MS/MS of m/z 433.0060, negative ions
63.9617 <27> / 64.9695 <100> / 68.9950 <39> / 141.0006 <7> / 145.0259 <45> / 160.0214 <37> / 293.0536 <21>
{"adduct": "[M+Cl]-", "neutral_mass": "398.0371", "formula": "C17H13F3N2O2S2", "precursor_ion": "C17H13ClF3N2O2S2-", "groups": "sulfonamide, benzene ring, pyridine, thiophene, trifluoromethyl", "smiles": "O=S(=O)(NCc1ccnc(-c2ccsc2)c1)c1ccccc1C(F)(F)F", "instrument": "Orbitrap ID-X", "collision_energy": "NCE 60"}
